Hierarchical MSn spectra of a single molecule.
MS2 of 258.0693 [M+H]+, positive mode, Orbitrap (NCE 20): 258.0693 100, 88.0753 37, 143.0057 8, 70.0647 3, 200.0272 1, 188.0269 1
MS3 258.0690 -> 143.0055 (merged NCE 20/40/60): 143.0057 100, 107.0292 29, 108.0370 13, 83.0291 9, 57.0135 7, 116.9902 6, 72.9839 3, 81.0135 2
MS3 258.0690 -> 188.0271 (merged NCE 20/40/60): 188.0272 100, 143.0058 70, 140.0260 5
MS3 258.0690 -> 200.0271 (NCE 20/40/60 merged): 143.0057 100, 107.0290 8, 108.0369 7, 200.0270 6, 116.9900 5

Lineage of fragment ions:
C12H14ClFNO2+ -(C5H9NO2)-> C7H5ClF+
C12H14ClFNO2+ -(C4H6O)-> C8H8ClFNO+
C12H14ClFNO2+ -(C3H6O)-> C9H8ClFNO+
- Which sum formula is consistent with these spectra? C12H13ClFNO2
- Enter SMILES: O=C(Cc1c(F)cccc1Cl)N1CC(CO)C1
